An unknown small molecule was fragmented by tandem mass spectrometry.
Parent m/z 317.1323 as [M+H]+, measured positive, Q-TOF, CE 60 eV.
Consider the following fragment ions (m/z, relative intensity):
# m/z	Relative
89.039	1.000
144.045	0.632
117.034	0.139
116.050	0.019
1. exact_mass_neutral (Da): 316.1245
2. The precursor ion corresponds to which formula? C17H21N2O2S+
3. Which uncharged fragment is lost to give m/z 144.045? C8H15NOS
4. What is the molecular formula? C17H20N2O2S
5. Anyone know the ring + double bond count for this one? 9
6. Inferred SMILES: CC(C)C1CN(C(=O)c2cc3ccccc3c(=O)[nH]2)CCS1
7. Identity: 3-[2-(propan-2-yl)thiomorpholine-4-carbonyl]-1,2-dihydroisoquinolin-1-one
